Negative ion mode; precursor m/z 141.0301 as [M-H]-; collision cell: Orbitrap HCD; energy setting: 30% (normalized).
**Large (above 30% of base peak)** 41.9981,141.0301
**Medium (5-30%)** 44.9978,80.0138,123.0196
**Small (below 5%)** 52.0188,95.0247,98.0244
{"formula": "C5H6N2O3", "fragments": "123.0196 C5H3N2O2-, 41.9981 CNO-", "neutral_losses": "H2O (water) to 123.0196", "diagnostic_ions": "41.9981 = cyanate", "smiles": "O=c1[nH]cc(CO)c(=O)[nH]1", "name": "5-Hydroxymethyluracil"}
